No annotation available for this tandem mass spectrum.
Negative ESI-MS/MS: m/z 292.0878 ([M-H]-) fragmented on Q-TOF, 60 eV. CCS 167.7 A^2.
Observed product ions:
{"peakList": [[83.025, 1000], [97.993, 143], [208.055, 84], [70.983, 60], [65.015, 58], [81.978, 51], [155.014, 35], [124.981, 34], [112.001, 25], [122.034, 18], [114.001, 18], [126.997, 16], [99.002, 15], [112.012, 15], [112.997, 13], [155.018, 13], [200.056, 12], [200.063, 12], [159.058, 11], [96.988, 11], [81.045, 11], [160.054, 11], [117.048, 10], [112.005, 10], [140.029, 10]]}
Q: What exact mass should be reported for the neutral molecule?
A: 293.0946
Q: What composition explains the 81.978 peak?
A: C3NS-
Q: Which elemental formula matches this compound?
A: C12H15N5O2S
Q: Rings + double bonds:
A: 8
Q: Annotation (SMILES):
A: CN(Cc1cnn(C)c1)C(=O)c1csc(NC(C)=O)n1
